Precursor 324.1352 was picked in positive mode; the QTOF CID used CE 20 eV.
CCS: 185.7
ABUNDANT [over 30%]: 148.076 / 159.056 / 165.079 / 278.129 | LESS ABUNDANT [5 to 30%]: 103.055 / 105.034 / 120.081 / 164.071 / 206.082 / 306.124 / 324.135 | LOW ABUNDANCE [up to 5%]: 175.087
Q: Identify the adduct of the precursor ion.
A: [M+H]+
Q: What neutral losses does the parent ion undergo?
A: H2O (water) to 306.124, CH2O2 (formic acid (or H2O + CO)) to 278.129
Q: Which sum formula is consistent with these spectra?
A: C18H17N3O3
Q: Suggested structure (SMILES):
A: CN(C)c1cccc(C(=O)OCc2nnc(-c3ccccc3)o2)c1
Q: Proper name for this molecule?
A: (5-phenyl-1,3,4-oxadiazol-2-yl)methyl 3-(dimethylamino)benzoate
